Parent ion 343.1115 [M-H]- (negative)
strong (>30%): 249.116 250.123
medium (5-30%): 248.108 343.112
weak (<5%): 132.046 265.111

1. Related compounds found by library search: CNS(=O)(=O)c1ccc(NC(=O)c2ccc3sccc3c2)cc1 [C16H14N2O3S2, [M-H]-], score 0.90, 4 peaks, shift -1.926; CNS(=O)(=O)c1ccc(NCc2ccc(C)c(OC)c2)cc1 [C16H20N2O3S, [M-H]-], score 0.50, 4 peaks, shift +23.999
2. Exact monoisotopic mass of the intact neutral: 344.1195
3. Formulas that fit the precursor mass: C11H14F6N6 (+1.1 ppm), C18H20N2O3S (-2.0 ppm), C13H26ClO6P (+9.4 ppm); 82 CHNOPSFCl formulas within 10 ppm
4. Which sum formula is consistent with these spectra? C18H20N2O3S
5. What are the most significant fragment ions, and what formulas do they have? 249.116 C17H15NO-, 248.108 C17H14NO-, 132.046 C8H6NO-
6. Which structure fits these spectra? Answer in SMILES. CNS(=O)(=O)c1ccc(NC(=O)c2ccc3c(c2)CCC3)cc1C
7. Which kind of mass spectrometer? Bruker timsTOF Pro 2
8. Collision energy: 40 eV
9. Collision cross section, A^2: 191.1
